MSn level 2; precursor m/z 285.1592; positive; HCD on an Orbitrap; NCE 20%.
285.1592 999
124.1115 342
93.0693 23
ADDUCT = [M+H]+
CANDIDATE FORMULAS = C12H21ClN6 (+1.1 ppm), C17H20N2O2 (-2.0 ppm), C12H20F4N2O (+2.6 ppm); 10 CHNOPSFCl formulas within 5 ppm
FORMULA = C17H20N2O2
PRECURSOR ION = C17H21N2O2+
FRAGMENTS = 124.1115 C8H14N+
NAME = tropisetron
SMILES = CN1C2CCC1CC(OC(=O)c1c[nH]c3ccccc13)C2
